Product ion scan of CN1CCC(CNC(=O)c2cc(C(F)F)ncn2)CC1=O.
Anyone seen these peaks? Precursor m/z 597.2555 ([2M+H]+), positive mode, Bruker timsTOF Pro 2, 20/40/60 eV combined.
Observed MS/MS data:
**dominant (>30%)** 299.131 [C13H17F2N4O2+]
**minor (<5%)** 126.092 [C7H12NO+]
Collision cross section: 218.6
